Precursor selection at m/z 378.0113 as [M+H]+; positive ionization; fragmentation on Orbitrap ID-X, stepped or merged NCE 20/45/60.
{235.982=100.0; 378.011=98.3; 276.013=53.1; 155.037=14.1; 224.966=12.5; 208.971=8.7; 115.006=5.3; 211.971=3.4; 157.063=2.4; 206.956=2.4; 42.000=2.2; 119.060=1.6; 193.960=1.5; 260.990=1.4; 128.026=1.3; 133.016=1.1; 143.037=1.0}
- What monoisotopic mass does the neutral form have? 377.0043
- Formula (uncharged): C15H13BrClN5
- Label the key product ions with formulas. 276.013 C12H11BrN3+; 235.982 C9H7BrN3+; 208.971 C8H6BrN2+; 155.037 C7H8ClN2+; 115.006 C4H4ClN2+
- Contained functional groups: benzene ring; pyrazole; pyrimidine; aryl chloride; aryl bromide
- What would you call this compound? 6-bromo-2-{3-[(4-chloro-1H-pyrazol-1-yl)methyl]azetidin-1-yl}quinazoline
- Candidate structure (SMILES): Clc1cnn(CC2CN(c3ncc4cc(Br)ccc4n3)C2)c1
